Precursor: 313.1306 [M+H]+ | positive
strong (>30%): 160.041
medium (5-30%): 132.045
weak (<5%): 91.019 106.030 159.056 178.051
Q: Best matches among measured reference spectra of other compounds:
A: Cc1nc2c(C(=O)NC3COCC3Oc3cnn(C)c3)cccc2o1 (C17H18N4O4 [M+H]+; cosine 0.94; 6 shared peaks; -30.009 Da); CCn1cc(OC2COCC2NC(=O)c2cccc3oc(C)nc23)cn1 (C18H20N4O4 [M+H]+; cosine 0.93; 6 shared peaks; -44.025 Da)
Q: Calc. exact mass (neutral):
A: 312.1222
Q: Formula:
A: C16H16N4O3
Q: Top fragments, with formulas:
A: 160.041 C9H6NO2+; 132.045 C8H6NO+
Q: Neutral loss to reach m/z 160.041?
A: C7H11N3O
Q: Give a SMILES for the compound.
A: c1cc(C(=O)NC2CC(O)C2n2cccn2)c2nc(C)oc2c1
Q: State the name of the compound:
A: N-[(1S,2R,3R)-3-hydroxy-2-(1H-pyrazol-1-yl)cyclobutyl]-2-methyl-1,3-benzoxazole-4-carboxamide
Q: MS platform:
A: Bruker timsTOF Pro 2
Q: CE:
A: 40 eV
Q: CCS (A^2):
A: 169.2
